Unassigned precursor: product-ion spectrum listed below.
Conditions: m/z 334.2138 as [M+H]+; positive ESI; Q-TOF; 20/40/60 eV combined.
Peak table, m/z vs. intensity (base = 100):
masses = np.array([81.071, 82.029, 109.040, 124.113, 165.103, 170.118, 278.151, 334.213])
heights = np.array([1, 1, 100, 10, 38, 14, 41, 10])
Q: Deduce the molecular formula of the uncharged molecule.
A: C18H27N3O3
Q: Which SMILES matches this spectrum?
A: Cc1c(C(=O)N2C(C(=O)O)CC3CCCCC32)cnn1C(C)(C)C
Q: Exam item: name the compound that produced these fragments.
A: 1-(1-tert-butyl-5-methyl-1H-pyrazole-4-carbonyl)-octahydro-1H-indole-2-carboxylic acid
